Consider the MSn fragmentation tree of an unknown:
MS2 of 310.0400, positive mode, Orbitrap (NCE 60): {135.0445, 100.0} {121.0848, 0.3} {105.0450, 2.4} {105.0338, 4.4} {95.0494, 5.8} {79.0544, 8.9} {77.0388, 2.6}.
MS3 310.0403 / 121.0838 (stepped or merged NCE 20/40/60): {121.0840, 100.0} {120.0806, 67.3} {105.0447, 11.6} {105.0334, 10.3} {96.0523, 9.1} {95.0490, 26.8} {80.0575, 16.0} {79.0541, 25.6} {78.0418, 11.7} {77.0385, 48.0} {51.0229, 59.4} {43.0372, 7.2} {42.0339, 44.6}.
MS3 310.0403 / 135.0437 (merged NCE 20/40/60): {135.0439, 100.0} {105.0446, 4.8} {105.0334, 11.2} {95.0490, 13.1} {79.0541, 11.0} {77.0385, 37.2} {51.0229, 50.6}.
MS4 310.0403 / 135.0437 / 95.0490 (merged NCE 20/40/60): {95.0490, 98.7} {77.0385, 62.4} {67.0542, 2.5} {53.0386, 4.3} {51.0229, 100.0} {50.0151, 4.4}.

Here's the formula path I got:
C15H14Cl2NO2+, minus C7H7Cl2N gives C8H7O2+, minus C2O gives C6H7O+
Which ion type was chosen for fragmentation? [M+H]+. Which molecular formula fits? C15H13Cl2NO2. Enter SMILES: Clc1cccc(CNCc2ccc3c(c2)OCO3)c1Cl. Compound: 1-(1,3-benzodioxol-5-yl)-N-(2,3-dichlorobenzyl)methanamine.
